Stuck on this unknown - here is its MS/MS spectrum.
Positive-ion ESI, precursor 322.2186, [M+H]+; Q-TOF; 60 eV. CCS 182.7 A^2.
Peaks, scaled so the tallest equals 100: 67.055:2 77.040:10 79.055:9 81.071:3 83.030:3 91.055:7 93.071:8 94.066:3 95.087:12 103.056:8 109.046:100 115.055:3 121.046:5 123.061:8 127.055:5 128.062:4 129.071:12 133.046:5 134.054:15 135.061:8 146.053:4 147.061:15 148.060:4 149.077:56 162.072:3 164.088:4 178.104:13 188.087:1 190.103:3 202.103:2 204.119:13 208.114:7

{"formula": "C19H28FNO2", "smiles": "OC(CN1CCC(c2ccccc2F)C1)CC1(O)CCCCC1"}
